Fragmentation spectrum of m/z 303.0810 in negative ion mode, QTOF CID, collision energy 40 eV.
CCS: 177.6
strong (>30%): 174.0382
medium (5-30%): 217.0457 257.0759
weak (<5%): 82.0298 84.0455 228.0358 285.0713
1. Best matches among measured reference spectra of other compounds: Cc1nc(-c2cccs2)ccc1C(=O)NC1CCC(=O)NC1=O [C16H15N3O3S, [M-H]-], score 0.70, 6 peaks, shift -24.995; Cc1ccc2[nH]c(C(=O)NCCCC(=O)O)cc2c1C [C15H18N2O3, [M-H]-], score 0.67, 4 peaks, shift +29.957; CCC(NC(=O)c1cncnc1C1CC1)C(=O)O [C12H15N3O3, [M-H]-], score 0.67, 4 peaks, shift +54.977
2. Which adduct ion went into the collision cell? [M-H]-
3. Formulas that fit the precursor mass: C15H16N2O3S (+0.4 ppm), C7H18ClFN6O2S (-0.6 ppm), C9H22Cl2N4OS (-2.8 ppm), C15H13FN2O4 (+7.7 ppm); 60 CHNOPSFCl formulas within 10 ppm
4. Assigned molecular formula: C15H16N2O3S
5. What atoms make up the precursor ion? C15H15N2O3S-
6. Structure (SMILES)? c1sc(-c2cccc(C(=O)NCCCC(=O)O)c2)nc1C
